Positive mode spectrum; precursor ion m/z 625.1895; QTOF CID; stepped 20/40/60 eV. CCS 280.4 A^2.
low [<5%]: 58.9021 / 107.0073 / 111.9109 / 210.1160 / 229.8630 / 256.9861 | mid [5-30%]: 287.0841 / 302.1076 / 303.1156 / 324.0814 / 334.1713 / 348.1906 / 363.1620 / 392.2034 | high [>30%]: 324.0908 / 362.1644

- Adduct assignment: [2M+Na]+
- Empirical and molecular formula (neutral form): C14H15N5OS
- Connectivity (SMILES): c1(N(C)Cc2ccc(S(C)=O)cc2)ncnc2nc[nH]c12
- What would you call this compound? N-[(4-methanesulfinylphenyl)methyl]-N-methyl-7H-purin-6-amine
